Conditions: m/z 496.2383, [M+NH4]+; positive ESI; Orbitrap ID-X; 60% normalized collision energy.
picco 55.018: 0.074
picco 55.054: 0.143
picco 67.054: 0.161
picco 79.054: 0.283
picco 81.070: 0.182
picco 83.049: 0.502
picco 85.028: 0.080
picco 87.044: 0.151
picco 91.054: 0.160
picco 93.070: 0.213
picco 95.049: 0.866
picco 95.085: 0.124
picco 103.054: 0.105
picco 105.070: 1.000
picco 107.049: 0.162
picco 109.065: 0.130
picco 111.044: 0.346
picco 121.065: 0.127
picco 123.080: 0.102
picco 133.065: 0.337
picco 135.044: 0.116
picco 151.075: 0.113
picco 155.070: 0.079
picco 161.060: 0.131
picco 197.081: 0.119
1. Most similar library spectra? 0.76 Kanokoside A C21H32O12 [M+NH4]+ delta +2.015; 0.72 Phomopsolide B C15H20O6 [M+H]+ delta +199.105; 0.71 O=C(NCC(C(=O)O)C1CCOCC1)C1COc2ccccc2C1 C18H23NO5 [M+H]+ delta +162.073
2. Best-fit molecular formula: C21H34O12
3. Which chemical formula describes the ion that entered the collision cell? C21H38NO12+
4. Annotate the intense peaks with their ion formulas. 133.065 C9H9O+, 111.044 C6H7O2+, 105.070 C8H9+, 95.049 C6H7O+, 93.070 C7H9+, 83.049 C5H7O+, 81.070 C6H9+, 79.054 C6H7+
5. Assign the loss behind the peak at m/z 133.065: C12H29NO11
6. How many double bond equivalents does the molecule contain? 5
7. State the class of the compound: Prenol lipids / Terpene glycosides
8. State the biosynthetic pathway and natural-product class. Terpenoids / Monoterpenoids / Iridoids monoterpenoids
9. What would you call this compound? Kanokoside B
10. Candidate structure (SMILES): CC(C)CC(=O)OC1OC=C(COC2OC(CO)C(O)C(O)C2O)C2CC(O)C(O)(CO)C12
11. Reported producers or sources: Viburnum suspensum, Viburnum tinus
